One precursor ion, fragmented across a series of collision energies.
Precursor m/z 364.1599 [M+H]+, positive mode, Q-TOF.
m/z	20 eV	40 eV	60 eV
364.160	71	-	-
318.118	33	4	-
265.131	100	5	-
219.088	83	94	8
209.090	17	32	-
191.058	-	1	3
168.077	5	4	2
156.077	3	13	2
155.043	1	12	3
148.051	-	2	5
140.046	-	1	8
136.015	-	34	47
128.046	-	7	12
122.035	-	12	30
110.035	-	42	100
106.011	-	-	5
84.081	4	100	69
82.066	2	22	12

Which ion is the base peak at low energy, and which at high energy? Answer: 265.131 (C12H17N4O3+) and 110.035 (C4H4N3O+), respectively.
Q: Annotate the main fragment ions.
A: 318.118 C12H15F3N5O2+; 265.131 C12H17N4O3+; 209.090 C8H12F3N2O+; 155.043 C4H6F3N2O+; 136.015 C5H2N3O2+; 122.035 C5H4N3O+; 110.035 C4H4N3O+; 84.081 C5H10N+
Q: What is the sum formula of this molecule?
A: C14H20F3N5O3
Q: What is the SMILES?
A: CCOC(=O)c1c[nH]n(C2CCN(C(=O)NCC(F)(F)F)CC2)c1=N
